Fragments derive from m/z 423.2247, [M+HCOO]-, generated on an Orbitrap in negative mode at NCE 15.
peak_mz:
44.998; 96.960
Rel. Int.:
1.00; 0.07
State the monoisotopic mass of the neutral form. 378.2267. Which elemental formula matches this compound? C19H30N4O4. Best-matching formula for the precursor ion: C20H31N4O6-. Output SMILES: C(C(=O)N(C)C1CC1)N1CCC(N2C(=O)OC3CN(C(=O)CC)CC32)CC1.
